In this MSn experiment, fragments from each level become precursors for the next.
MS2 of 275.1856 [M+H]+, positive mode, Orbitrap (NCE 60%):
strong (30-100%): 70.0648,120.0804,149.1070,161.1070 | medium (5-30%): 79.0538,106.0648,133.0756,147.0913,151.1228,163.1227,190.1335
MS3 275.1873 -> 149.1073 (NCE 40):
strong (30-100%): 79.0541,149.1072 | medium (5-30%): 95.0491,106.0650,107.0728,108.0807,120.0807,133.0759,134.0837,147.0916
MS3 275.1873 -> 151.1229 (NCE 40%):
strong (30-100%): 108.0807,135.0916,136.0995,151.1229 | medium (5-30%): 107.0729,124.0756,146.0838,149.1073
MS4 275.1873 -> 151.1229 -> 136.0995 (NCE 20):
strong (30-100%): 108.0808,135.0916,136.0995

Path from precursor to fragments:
C15H23N4O+ -(C6H10N2O)-> C9H13N2+
C15H23N4O+ -(C6H8N2O)-> C9H15N2+ -(CH3)-> C8H12N2+
Q: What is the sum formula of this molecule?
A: C15H22N4O
Q: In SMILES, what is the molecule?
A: C=CCNC(=O)CN1CCc2ccnc(N(C)C)c2C1
